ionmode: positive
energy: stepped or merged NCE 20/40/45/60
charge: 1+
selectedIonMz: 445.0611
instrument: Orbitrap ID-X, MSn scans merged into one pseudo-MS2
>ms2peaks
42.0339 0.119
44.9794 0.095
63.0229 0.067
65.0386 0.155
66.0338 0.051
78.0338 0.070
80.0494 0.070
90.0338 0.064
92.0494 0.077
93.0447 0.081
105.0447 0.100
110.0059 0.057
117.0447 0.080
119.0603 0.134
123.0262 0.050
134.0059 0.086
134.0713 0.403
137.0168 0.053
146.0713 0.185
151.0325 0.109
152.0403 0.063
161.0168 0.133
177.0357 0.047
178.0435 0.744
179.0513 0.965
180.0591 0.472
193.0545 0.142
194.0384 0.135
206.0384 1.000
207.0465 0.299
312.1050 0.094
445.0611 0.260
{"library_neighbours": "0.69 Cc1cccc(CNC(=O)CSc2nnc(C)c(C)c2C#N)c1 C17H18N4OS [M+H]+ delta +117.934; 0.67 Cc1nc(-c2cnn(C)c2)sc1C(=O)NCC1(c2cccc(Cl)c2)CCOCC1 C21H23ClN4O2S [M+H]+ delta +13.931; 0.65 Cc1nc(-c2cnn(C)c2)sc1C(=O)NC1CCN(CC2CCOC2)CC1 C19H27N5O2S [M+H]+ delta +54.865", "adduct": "[M+H]+", "candidate_formulas": "C17H15F3N4O3S2 (+0.1 ppm), C11H22Cl2N2O12 (-2.6 ppm), C24H19Cl2FOS (+4.6 ppm); 195 CHNOPSFCl formulas within 5 ppm", "formula": "C17H15F3N4O3S2", "fragments": "312.1050 C16H16N4OS+, 206.0384 C9H8N3OS+, 194.0384 C8H8N3OS+, 180.0591 C8H10N3S+, 42.0339 C2H4N+", "smiles": "Cc1nnc2sc(C(=O)NCc3ccc(S(=O)(=O)C(F)(F)F)cc3)c(N)c2c1C"}
